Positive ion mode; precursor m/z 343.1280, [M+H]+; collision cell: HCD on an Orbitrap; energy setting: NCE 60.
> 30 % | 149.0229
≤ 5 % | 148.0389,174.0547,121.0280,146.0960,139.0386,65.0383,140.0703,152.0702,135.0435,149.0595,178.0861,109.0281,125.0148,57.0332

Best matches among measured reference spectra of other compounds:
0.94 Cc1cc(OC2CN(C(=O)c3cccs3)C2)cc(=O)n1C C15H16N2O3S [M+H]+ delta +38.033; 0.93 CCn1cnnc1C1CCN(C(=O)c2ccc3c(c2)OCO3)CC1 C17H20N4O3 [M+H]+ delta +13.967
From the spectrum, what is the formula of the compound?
C18H18N2O5
Write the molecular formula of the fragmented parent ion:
C18H19N2O5+
Annotate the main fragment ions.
174.0547 C10H8NO2+; 149.0229 C8H5O3+; 148.0389 C8H6NO2+
How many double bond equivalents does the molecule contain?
11
Which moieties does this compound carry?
amide; benzene ring; pyridine
Deduced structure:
Cc1cc(OC2CN(C(=O)c3ccc4c(c3)OCO4)C2)cc(=O)n1C
